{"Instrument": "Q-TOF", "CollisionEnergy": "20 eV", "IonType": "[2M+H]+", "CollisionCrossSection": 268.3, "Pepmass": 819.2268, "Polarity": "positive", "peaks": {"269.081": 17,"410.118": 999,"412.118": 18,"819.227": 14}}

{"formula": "C21H19N3O4S", "groups": "phenol; thioether; benzene ring; furan", "smiles": "Cc1c(O)ccc2c(CSc3nnc(C4CC4)n3Cc3ccco3)cc(=O)oc12"}
